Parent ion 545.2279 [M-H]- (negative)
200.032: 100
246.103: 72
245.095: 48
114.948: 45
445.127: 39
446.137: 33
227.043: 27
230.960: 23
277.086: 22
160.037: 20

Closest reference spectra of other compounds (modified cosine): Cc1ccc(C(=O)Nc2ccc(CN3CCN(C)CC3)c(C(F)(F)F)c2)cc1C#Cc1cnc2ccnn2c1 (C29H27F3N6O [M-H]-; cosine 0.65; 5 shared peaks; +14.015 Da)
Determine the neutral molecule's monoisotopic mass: 546.2355
Formula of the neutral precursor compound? C30H29F3N6O
Fragment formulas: 246.103 C16H12N3-; 227.043 C10H6F3N2O-; 200.032 C9H5F3NO-
What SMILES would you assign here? CCc1ccc(C(=O)Nc2cc(CN3CCN(C)CC3)cc(C(F)(F)F)c2)cc1C#Cc1cnc2ccnn2c1
Which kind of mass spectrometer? Orbitrap ID-X
CE: 60% (normalized)
